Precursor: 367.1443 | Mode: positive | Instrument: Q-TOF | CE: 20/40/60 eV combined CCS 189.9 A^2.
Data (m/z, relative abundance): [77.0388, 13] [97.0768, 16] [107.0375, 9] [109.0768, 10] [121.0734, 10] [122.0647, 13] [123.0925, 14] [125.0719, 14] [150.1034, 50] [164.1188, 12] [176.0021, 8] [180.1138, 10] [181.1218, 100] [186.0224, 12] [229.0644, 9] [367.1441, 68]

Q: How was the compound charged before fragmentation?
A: [M+H]+
Q: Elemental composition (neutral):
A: C16H22N4O4S
Q: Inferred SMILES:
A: O=S(=O)(c1ccc(OCC)nc1)N1CCOC(c2cnn(CC)c2)C1
